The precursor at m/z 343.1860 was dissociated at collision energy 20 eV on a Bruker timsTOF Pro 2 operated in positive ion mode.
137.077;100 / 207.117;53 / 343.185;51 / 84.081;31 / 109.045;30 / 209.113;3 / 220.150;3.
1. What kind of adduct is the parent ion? [M+H]+
2. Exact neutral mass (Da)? 342.1777
3. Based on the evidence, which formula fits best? C17H27FN2O2S
4. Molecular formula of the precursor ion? C17H28FN2O2S+
5. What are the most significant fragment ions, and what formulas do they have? 137.077 C9H10F+; 109.045 C7H6F+; 84.081 C5H10N+
6. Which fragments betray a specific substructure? 109.045 = fluorobenzyl; 84.081 = tetrahydropyridinium (piperidine type)
7. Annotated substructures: tertiary amine, sulfonamide, benzene ring, piperidine, aryl fluoride
8. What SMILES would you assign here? c1cc(F)ccc1C(CC)N1CCC(N(C)S(=O)(=O)CC)CC1
